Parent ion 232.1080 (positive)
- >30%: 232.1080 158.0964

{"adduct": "[M+H]+", "formula": "C12H13N3O2", "rdbe": "8", "smiles": "Cc1ccc(-n2nnc(CC(=O)O)c2C)cc1", "name": "2-[5-methyl-1-(4-methylphenyl)-1H-1,2,3-triazol-4-yl]acetic acid", "instrument": "Orbitrap ID-X", "collision_energy": "20% (normalized)"}
